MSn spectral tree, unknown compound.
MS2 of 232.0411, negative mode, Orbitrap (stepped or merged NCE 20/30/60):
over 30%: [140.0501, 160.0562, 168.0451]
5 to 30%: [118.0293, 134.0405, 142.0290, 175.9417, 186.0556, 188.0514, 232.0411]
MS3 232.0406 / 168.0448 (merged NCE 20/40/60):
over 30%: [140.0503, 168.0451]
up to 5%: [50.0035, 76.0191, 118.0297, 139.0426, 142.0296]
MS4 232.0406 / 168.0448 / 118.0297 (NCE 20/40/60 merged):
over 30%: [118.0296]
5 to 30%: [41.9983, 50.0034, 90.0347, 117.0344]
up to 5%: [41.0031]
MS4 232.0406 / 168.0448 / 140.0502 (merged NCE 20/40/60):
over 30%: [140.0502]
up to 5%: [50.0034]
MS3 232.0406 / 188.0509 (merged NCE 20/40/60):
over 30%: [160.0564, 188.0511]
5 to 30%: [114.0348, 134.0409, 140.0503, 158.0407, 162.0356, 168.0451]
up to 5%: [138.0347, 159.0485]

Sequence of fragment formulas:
C12H7FNO3-, minus CHFO2 gives C11H6NO-, minus C4H2 gives C7H4NO-
C12H7FNO3-, minus CHFO2 gives C11H6NO-, minus CO gives C10H6N-
C12H7FNO3-, minus CO2 gives C11H7FNO-
adduct	[M-H]-
formula	C12H8FNO3
smiles	c1cc(=O)n(-c2ccccc2F)cc1C(=O)O
